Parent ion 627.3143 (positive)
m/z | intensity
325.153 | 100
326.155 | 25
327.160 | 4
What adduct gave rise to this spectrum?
[2M+Na]+
Which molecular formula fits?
C17H22N2O3
Annotate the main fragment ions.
325.153 C17H22N2NaO3+
Sum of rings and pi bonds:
8
Which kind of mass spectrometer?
Bruker timsTOF Pro 2
CE:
20/40/60 eV combined
CCS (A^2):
246.0
